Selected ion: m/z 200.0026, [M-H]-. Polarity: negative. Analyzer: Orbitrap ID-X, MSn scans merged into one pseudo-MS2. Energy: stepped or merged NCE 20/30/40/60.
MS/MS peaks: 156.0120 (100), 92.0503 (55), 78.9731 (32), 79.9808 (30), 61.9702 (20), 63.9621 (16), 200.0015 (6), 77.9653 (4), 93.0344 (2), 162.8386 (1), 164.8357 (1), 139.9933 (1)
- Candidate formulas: C5HF2N5O2 (+0.2 ppm), C7H7NO4S (+1.5 ppm), C6H5FN3O2P (-2.3 ppm); 6 CHNOPSFCl formulas within 5 ppm
- Elemental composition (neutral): C7H7NO4S
- For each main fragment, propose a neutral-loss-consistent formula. 156.0120 C6H6NO2S-, 79.9808 H2NO2S-, 78.9731 HNO2S-, 63.9621 O2S-, 61.9702 NOS-
- From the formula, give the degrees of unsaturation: 5
- Chemical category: Benzenesulfonamides
- Best-matching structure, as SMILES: NS(=O)(=O)c1ccc(C(=O)O)cc1
- Record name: 4-Sulfamoylbenzoic acid
